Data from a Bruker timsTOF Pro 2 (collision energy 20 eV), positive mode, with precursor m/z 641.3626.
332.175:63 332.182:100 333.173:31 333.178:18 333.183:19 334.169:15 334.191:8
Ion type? [2M+Na]+. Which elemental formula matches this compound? C16H27N3OS.
